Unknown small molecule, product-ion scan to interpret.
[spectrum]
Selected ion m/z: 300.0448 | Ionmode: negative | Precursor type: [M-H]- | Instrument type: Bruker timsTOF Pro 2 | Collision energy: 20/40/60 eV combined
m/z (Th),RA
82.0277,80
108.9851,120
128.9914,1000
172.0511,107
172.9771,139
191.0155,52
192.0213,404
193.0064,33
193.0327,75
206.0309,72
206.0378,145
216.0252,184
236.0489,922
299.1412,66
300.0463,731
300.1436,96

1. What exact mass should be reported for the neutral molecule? 301.0517
2. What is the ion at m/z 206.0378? C11H9ClNO-
3. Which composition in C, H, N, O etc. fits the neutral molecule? C13H13ClFNO4
4. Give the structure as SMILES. O=C(O)CC1CN(C(=O)c2ccc(Cl)cc2F)CCO1
